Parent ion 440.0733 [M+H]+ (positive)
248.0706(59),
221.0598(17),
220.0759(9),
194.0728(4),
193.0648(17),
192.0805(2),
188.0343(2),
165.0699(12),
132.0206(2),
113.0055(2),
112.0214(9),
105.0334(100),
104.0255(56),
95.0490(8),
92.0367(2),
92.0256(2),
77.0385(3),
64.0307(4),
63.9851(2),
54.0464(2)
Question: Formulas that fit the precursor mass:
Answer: C21H17N3O4S2 (-0.1 ppm), C14H22F4NO4PS2 (-0.9 ppm), C13H18F4NO9P (+1.1 ppm), C13H22Cl2F6NO2P (-2.1 ppm); 152 CHNOPSFCl formulas within 5 ppm
Question: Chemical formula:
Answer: C21H17N3O4S2
Question: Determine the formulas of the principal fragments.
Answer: 248.0706 C16H10NO2+, 105.0334 C7H5O+, 104.0255 C7H4O+
Question: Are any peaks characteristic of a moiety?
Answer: 105.0334 = benzoyl, 77.0385 = phenyl
Question: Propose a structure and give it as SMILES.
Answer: NS(=O)(=O)c1ccc(CNC(=O)c2ccccc2-c2ncc(-c3ccccc3)o2)s1
Question: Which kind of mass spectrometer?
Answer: Orbitrap ID-X
Question: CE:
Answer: NCE 60
